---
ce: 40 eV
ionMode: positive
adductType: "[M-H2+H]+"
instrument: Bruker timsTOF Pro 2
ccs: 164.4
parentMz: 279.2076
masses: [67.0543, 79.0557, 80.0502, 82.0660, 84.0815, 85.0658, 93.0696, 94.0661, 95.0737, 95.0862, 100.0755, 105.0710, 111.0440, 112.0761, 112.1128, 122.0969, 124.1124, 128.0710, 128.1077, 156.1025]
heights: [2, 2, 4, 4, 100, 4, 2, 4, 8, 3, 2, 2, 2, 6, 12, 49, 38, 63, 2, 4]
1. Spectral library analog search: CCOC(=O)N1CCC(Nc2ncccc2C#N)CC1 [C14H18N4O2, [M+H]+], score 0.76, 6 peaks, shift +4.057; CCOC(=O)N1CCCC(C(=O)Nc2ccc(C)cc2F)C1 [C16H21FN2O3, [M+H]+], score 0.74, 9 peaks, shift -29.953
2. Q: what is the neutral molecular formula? C16H28N2O2
3. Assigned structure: CCOC1CCCN(C(=O)C23CCCCC2NCC3)C1
